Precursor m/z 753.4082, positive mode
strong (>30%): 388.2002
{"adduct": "[2M+Na]+", "formula": "C22H27N3O2", "precursor_ion": "C44H54N6NaO4+", "fragments": "388.2002 C22H27N3NaO2+", "instrument": "Bruker timsTOF Pro 2", "collision_energy": "20 eV", "ccs": "288.2"}
